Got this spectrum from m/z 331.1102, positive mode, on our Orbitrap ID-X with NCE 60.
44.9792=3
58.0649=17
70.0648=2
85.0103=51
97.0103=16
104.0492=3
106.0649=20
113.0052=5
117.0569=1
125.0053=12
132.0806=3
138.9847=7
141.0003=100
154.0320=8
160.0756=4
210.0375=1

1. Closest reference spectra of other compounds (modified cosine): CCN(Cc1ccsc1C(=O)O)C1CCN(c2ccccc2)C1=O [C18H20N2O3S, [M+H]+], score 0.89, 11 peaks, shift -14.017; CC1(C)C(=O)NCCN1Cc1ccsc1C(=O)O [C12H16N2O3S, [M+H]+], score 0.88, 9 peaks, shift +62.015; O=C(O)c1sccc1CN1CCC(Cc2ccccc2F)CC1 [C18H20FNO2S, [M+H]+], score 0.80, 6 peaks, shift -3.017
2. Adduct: [M+H]+
3. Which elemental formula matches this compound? C17H18N2O3S
4. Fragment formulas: 154.0320 C7H8NOS+, 141.0003 C6H5O2S+, 138.9847 C6H3O2S+, 125.0053 C6H5OS+, 106.0649 C7H8N+, 97.0103 C5H5S+, 85.0103 C4H5S+, 58.0649 C3H8N+
5. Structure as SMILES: CN(Cc1ccsc1C(=O)O)C1CCN(c2ccccc2)C1=O
